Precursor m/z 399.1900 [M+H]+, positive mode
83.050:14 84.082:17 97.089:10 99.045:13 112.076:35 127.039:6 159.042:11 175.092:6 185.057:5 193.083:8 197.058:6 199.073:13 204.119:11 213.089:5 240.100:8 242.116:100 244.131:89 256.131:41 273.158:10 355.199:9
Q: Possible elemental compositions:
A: C20H25F3N2O3 (+2.5 ppm), C16H32FN2O4PS (+5.7 ppm), C19H27FN2O6 (-6.5 ppm), C14H31ClN6O3S (-10.0 ppm); 98 CHNOPSFCl formulas within 10 ppm
Q: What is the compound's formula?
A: C20H25F3N2O3
Q: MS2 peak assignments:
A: 256.131 C14H17F3N+; 244.131 C13H17F3N+; 242.116 C13H15F3N+
Q: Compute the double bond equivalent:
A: 8
Q: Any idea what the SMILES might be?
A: CN1CCCC(CNC(=O)C2(C(=O)O)CCC2)C1c1ccc(C(F)(F)F)cc1
Q: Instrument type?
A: Bruker timsTOF Pro 2
Q: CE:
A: 40 eV
Q: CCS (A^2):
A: 194.3
